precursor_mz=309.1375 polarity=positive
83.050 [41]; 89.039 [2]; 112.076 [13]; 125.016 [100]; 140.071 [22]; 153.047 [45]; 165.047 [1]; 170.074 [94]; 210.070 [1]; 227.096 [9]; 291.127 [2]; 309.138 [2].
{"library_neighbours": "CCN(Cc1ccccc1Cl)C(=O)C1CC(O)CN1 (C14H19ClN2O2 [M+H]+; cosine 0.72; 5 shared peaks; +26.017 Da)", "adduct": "[M+H]+", "neutral_mass": "308.1292", "formula": "C16H21ClN2O2", "name": "N-[1-(2-chlorophenyl)propan-2-yl]-2-[(2-methylcyclopropyl)formamido]acetamide", "smiles": "C(=O)(CNC(=O)C1CC1C)NC(C)Cc1ccccc1Cl", "instrument": "Bruker timsTOF Pro 2", "collision_energy": "20/40/60 eV combined", "ccs": "171.4"}
